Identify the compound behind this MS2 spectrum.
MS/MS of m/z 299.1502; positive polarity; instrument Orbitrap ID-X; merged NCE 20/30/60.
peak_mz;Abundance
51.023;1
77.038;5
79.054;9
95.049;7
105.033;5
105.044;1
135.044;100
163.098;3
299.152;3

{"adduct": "[M+H]+", "neutral_mass": "298.1430", "precursor_ion": "C16H19N4O2+", "fragments": "135.044 C8H7O2+, 105.033 C7H5O+, 95.049 C6H7O+, 79.054 C6H7+, 77.038 C6H5+", "diagnostic_ions": "135.044 = methylenedioxybenzyl or methoxybenzoyl; 77.038 = phenyl", "formula": "C16H18N4O2", "rdbe": "10", "class": "Diazinanes / Piperazines", "groups": "tertiary amine; aniline nitrogen; benzene ring; piperazine; pyrimidine", "smiles": "c1cnc(N2CCN(Cc3ccc4c(c3)OCO4)CC2)nc1", "name": "piribedil"}
